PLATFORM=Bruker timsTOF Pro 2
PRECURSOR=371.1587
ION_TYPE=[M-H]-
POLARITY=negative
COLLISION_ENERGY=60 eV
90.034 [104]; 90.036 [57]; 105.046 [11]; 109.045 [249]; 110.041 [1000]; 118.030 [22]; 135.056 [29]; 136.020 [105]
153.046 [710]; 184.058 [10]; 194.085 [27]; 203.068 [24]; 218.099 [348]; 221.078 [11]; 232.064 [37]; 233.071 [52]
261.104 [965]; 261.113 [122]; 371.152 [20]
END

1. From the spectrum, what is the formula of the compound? C21H22F2N2O2
2. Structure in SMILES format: NC(=O)c1cc(NC(=O)C2(Cc3cccc(F)c3)CCCCC2)ccc1F
